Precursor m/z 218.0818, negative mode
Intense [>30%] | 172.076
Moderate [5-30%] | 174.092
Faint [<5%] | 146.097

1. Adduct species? [M-H]-
2. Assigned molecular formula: C12H13NO3
3. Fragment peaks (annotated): 174.092 C11H12NO-, 172.076 C11H10NO-, 146.097 C10H12N-
4. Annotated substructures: carboxylic acid, lactam, benzene ring
5. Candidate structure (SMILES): c12ccccc1C(C)(C(=O)O)CC(=O)N2C
6. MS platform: Orbitrap ID-X
7. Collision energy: 20% (normalized)
